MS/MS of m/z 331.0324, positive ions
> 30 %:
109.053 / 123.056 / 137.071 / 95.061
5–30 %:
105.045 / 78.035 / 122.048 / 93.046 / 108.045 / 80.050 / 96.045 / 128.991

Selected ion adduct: [M+H]+. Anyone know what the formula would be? C13H12ClFN2O3S. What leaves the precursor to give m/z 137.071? C6H4ClFO2S. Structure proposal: COc1ccc(CNS(=O)(=O)c2ccc(F)cc2Cl)cn1. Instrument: Bruker timsTOF Pro 2. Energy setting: 60 eV. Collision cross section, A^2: 172.3.
